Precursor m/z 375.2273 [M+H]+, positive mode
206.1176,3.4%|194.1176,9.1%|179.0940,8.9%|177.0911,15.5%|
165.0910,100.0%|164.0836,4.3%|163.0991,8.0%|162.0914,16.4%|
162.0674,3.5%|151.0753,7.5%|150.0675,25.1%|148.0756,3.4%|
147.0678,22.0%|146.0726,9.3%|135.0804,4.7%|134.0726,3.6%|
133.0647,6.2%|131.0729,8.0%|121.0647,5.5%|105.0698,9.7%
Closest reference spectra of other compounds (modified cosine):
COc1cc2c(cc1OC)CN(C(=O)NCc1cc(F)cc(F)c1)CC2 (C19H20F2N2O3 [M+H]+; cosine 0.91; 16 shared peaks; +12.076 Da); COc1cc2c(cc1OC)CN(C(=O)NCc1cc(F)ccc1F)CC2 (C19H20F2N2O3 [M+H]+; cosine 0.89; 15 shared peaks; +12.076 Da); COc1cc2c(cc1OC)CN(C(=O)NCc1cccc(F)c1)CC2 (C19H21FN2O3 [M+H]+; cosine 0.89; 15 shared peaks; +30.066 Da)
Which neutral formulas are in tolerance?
C17H34F3O3P (+0.7 ppm), C21H30N2O4 (-1.4 ppm), C16H30F4N2O3 (+2.1 ppm), C21H33ClF2O (+3.3 ppm); 21 CHNOPSFCl formulas within 5 ppm
MolecularFormula:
C21H30N2O4
Major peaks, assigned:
194.1176 C11H16NO2+, 177.0911 C11H13O2+, 165.0910 C10H13O2+, 162.0914 C10H12NO+, 150.0675 C9H10O2+, 147.0678 C9H9NO+, 146.0726 C10H10O+, 105.0698 C8H9+
Determine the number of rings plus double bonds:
8
Structure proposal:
COc1cc(CCN)c(Cc2cc(OC)c(OC)cc2CCN)cc1OC
Instrument:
Orbitrap ID-X
Energy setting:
NCE 60
